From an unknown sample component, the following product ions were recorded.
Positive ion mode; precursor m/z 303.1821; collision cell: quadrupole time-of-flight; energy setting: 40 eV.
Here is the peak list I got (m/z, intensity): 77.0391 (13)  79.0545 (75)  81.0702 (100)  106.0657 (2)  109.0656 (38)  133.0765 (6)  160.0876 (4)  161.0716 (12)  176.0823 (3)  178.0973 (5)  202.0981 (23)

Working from [M+H]+: M = 303.1821 - 1.0073 = 302.1748 Da.
There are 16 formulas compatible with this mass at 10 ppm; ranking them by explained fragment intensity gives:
C16H22N4O2 +1.8 ppm, 100%
C11H23ClN8 +4.6 ppm, 95%
C14H21F3N4 +9.9 ppm, 94%
C9H19FN10O +6.9 ppm, 93%
On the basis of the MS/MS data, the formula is C16H22N4O2 (+1.8 ppm; 8 rings and double bonds).
Observed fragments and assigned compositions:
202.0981 C11H12N3O+, loss of C5H11NO
161.0716 C9H9N2O+, loss of C7H14N2O
133.0765 C8H9N2+, loss of C8H14N2O2
109.0656 C7H9O+, loss of C9H14N4O
81.0702 C6H9+, loss of C10H14N4O2
79.0545 C6H7+, loss of C10H16N4O2
77.0391 C6H5+, loss of C10H18N4O2
Bond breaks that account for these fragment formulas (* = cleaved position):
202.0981 *C#CC(=O)N1CCCCC1c1[nH]ncc1*
109.0656 *C(=O)C#CC(C)(C)C
81.0702 *C#CC(C)(C)C
79.0545 *C#CC(C)(C)C
Note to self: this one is CC(C)(C)C#CC(=O)N1CCCCC1c1[nH]ncc1C(N)=O, C16H22N4O2.
